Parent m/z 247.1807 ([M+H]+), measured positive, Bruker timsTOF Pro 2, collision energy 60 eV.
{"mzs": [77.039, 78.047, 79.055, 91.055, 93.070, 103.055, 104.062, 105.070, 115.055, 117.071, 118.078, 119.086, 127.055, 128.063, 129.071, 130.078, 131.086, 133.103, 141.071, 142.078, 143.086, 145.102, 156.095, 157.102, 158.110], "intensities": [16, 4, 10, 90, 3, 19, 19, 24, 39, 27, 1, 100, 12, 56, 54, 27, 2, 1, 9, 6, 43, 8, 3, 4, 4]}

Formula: C15H22N2O
Smiles: Cc1cccc(C2CCCCN2C(=O)CN)c1C
